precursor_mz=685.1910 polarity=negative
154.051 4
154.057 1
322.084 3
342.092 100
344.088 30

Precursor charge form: [2M-H]-. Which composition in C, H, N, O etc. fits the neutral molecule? C16H19ClFNO4. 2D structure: CC1CC(C(=O)NC(C)(C)c2cccc(Cl)c2F)OC1C(=O)O. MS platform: Bruker timsTOF Pro 2. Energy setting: 40 eV. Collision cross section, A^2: 254.6.
